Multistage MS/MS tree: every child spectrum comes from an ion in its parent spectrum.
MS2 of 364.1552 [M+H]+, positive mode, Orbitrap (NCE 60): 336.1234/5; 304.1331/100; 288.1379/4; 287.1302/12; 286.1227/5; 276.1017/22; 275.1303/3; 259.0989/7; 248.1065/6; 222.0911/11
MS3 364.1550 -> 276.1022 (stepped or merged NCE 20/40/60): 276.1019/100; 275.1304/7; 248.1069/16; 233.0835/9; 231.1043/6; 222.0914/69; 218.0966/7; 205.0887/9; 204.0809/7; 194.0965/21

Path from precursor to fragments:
C22H22NO4+ -(C4H8O2)-> C18H14NO2+
Question: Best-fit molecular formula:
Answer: C22H21NO4
Question: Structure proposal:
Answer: COC(=O)C(O)c1c(C)nc2ccccc2c1-c1ccc2c(c1)CCCO2
